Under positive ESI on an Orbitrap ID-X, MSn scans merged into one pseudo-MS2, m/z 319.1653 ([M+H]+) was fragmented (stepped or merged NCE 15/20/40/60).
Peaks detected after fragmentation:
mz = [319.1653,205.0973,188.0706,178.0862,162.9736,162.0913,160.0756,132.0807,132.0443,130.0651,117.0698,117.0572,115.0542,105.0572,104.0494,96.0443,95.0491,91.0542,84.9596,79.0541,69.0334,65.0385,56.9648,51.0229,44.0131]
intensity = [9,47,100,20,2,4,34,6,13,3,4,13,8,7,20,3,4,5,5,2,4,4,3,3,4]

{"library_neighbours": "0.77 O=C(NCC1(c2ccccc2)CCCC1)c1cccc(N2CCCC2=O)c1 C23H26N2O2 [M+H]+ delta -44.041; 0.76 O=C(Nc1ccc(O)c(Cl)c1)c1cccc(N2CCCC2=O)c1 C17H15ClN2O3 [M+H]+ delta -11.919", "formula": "C17H22N2O4", "fragments": "205.0973 C11H13N2O2+, 188.0706 C11H10NO2+, 178.0862 C10H12NO2+, 160.0756 C10H10NO+, 104.0494 C7H6N+", "smiles": "O=C(NC1(CO)CCOCC1)c1cccc(N2CCCC2=O)c1"}
